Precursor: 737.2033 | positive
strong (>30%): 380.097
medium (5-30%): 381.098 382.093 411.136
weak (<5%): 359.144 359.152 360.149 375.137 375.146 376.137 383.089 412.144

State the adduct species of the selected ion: [2M+Na]+. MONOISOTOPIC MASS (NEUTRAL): 357.1069. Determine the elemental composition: C16H23NO4S2. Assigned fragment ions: 380.097 C16H23NNaO4S2+. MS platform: Bruker timsTOF Pro 2. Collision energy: 20 eV. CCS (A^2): 282.9.
